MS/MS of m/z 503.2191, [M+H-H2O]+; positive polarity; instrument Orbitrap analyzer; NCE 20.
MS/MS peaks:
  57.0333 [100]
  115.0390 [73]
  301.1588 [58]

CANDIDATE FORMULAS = C28H37ClO7 (-0.8 ppm), C20H37N6O6PS (-1.7 ppm), C23H40ClF3O5S (-2.5 ppm), C25H42FO4PS2 (-4.3 ppm), C23H38F5O3PS (+4.7 ppm); 173 CHNOPSFCl formulas within 5 ppm
FORMULA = C28H37ClO7
CLASS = Pregnane steroids
GROUPS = ester; ketone; alcohol; steroid-type tetracycle
SMILES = CCC(=O)OCC(=O)C1(OC(=O)CC)C(C)CC2C3CCC4=CC(=O)C=CC4(C)C3(Cl)C(O)CC21C
NAME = Beclomethasone dipropionate
